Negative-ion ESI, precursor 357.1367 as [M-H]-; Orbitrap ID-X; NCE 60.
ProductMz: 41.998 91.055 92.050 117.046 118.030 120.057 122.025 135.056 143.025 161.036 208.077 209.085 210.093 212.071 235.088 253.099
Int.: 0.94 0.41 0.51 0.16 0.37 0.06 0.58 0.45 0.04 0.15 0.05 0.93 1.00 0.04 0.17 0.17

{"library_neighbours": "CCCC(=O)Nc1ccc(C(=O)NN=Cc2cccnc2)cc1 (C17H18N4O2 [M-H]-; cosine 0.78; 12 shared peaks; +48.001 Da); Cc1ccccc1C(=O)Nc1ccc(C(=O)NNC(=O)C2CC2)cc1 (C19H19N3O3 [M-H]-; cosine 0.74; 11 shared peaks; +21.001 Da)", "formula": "C21H18N4O2", "precursor_ion": "C21H17N4O2-", "diagnostic_ions": "41.998 = cyanate", "groups": "amide, benzene ring, pyridine", "name": "3-methyl-N-(4-{[2-(3-pyridinylmethylene)hydrazino]carbonyl}phenyl)benzamide", "smiles": "Cc1cccc(C(=O)Nc2ccc(C(=O)NN=Cc3cccnc3)cc2)c1"}
